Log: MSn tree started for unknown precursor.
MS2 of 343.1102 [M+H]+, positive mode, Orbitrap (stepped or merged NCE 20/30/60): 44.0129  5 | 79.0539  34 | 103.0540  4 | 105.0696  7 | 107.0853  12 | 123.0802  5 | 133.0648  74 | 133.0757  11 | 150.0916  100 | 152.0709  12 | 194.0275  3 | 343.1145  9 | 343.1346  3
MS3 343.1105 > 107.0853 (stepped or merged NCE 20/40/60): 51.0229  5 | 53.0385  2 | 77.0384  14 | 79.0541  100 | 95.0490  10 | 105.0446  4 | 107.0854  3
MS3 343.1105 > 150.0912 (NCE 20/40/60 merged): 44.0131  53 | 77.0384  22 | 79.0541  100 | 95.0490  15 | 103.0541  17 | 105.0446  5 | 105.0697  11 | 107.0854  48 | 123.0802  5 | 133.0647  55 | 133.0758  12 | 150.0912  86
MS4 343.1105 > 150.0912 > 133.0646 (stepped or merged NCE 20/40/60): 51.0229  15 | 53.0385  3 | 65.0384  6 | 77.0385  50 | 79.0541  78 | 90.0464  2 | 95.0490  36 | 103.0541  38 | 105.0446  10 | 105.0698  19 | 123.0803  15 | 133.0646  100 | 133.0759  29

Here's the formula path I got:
C18H19N2O3S+ -(C10H8N2O3S)-> C8H11+
C18H19N2O3S+ -(C9H7NO2S)-> C9H12NO+ -(H3N)-> C9H9O+
Formula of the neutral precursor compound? C18H18N2O3S. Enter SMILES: CCc1ccc(C(=O)NC(=S)Nc2ccc3c(c2)OCCO3)cc1.
